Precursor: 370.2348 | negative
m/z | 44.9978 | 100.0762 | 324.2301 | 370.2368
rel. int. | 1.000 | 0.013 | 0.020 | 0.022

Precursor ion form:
[M+HCOO]-
Mass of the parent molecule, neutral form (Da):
325.2365
Top-ranked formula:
C17H31N3O3
Best-matching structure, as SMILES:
N(C(=O)N1CCN(C(=O)C(C)(C)C)CC1)C1CCOC(C)(C)C1
Instrument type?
Orbitrap ID-X
Collision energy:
NCE 15/20/60 merged
